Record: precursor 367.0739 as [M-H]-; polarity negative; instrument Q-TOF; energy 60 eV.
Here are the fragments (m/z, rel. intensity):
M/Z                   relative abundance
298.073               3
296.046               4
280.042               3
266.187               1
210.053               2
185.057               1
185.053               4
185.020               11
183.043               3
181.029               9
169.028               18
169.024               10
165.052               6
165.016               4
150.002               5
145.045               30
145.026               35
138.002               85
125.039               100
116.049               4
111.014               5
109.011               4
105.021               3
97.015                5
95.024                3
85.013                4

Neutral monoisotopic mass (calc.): 368.0806. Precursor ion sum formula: C17H14F3N2O2S-. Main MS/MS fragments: 165.052 C10H7F2-; 150.002 C7H4NOS-; 138.002 C6H4NOS-. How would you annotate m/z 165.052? C10H7F2-. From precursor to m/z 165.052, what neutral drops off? C7H7FN2O2S. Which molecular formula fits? C17H15F3N2O2S. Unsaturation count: 10. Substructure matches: amide; benzene ring; thiophene; trifluoromethyl. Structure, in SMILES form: C1CC1(C(=O)Nc1cc(C(N)=O)sc1C)c1cccc(C(F)(F)F)c1.
